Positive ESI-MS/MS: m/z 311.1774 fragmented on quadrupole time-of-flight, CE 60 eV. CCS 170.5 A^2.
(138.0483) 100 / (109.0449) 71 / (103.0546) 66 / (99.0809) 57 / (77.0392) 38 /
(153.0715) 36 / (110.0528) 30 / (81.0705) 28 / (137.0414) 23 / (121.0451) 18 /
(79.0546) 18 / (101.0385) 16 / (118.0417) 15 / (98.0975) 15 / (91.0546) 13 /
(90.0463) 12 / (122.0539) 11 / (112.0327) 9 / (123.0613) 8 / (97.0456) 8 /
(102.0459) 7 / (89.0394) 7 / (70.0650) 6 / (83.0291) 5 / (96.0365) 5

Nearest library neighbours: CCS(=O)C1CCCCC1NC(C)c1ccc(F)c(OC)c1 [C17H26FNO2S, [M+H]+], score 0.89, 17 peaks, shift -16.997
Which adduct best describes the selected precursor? [M+H]+
Neutral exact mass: 310.1693
Possible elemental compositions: C9H23FN8OS (+0.5 ppm), C14H28FO4P (-2.6 ppm), C16H23FN2O3 (+2.7 ppm), C10H24FN6O2P (+6.1 ppm), C24H22 (-6.5 ppm); 26 CHNOPSFCl formulas within 10 ppm
Q: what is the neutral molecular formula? C16H23FN2O3
Which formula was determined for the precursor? C16H24FN2O3+
Structurally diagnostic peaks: 109.0449 = fluorobenzyl
Resolved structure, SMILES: COc1cc(C(C)NC(=O)NC(C)C2CCCO2)ccc1F
